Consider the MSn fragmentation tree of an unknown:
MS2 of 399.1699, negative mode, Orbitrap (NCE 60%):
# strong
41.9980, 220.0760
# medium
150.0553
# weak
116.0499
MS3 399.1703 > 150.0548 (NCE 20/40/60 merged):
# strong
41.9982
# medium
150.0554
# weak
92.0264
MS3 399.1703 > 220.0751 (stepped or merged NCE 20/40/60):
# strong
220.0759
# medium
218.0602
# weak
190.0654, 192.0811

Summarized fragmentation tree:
C25H23N2O3- -(C10H13NO2)-> C15H10NO-
{"adduct": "[M-H]-", "formula": "C25H24N2O3", "class": "Organoheterocyclic compounds / Indoles and derivatives", "smiles": "COc1ccc(C(CNC(=O)c2cccc(OC)c2)c2c[nH]c3ccccc23)cc1"}
